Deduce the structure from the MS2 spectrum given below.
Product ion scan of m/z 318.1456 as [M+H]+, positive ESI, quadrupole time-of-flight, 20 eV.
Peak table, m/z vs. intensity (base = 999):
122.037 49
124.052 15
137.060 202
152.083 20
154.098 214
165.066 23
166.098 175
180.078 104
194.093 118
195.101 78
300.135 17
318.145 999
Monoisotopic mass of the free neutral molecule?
317.1376
The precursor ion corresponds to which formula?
C16H20N3O4+
Peak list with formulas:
194.093 C9H12N3O2+, 180.078 C8H10N3O2+, 166.098 C8H12N3O+, 154.098 C7H12N3O+, 137.060 C8H9O2+
Any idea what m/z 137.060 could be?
C8H9O2+
The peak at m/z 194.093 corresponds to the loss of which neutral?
C7H8O2
What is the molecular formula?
C16H19N3O4
Anyone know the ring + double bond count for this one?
9
Annotated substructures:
amide; methoxy; benzene ring; pyrrolidine
Can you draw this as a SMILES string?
COc1ccccc1OCC(=O)N1CCC(c2nc(C)no2)C1
What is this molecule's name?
2-(2-methoxyphenoxy)-1-[3-(3-methyl-1,2,4-oxadiazol-5-yl)pyrrolidin-1-yl]ethan-1-one
